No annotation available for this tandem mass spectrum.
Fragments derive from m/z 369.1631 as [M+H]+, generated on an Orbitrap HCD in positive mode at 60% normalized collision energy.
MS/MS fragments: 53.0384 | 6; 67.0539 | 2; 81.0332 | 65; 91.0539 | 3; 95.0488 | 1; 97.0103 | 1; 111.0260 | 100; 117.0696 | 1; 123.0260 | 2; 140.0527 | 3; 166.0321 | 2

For [M+H]+ the neutral molecule weighs 369.1631 - 1.0073 = 368.1558.
Formula: C21H24N2O2S, -0.1 ppm, RDBE 11 (one of 41 candidates at 5 ppm).
Candidate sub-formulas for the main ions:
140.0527 C7H10NS+, loss of C14H15NO2
111.0260 C6H7S+, loss of C15H18N2O2
81.0332 C5H5O+, loss of C16H20N2OS
53.0384 C4H5+, loss of C17H20N2O2S
Fragment-to-structure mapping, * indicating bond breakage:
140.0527 *CN(*)CCc1cccs1
111.0260 *CCc1cccs1
81.0332 *Cc1ccco1
Solution: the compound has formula C21H24N2O2S and SMILES O=C(NCCCc1ccccc1)N(CCc1cccs1)Cc1ccco1.
